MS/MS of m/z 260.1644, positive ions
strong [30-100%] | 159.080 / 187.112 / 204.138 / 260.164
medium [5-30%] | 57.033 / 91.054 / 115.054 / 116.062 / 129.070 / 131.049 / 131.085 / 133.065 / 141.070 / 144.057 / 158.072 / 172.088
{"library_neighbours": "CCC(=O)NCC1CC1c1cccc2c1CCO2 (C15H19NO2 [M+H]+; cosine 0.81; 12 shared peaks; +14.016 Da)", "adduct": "[M+H]+", "neutral_mass": "259.1572", "candidate_formulas": "C16H21NO2 (-0.4 ppm), C6H19F2N7O2 (+1.1 ppm), C11H22ClN5 (+2.9 ppm), C9H21N7S (-3.1 ppm), C11H21F4NO (+4.6 ppm); 6 CHNOPSFCl formulas within 5 ppm", "formula": "C16H21NO2", "diagnostic_ions": "91.054 = benzyl/tropylium", "name": "Ramelteon", "smiles": "CCC(=O)NCCC1CCc2ccc3c(c21)CCO3", "instrument": "Orbitrap ID-X, MSn scans merged into one pseudo-MS2", "collision_energy": "NCE 15/20/40/60 merged"}
